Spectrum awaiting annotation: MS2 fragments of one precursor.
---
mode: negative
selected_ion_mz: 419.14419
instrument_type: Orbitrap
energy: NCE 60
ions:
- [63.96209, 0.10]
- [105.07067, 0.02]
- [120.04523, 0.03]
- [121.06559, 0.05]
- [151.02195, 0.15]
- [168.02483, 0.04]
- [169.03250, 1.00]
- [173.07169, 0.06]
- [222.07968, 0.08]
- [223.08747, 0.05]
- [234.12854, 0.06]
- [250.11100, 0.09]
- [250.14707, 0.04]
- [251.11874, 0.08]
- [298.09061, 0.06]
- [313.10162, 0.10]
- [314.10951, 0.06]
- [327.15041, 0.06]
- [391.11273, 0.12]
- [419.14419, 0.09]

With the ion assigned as [M-H]-, the free molecule has mass 419.14419 + 1.0073 = 420.1515.
Within 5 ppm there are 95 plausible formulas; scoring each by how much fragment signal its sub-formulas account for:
C21H25FN2O4S -1.0 ppm, 100%
C15H26FN6O3PS +1.4 ppm, 98%
C24H24N2O3S +1.7 ppm, 100%
Fragment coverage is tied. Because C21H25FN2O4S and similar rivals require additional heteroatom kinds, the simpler C24H24N2O3S is chosen (+1.7 ppm; RDBE 14).
Assigned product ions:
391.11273 C22H19N2O3S-, loss of ethylene (C2H4)
313.10162 C17H17N2O2S-, loss of C7H6O
169.03250 C8H9O2S-, loss of C16H14N2O
151.02195 C8H7OS-, loss of C16H16N2O2
63.96209 O2S-, loss of C24H23N2O
Correct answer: Cc1ccc(C)c(S(=O)(=O)Nc2ccc3c(c2)CCCN3C(=O)c2ccccc2)c1 with formula C24H24N2O3S
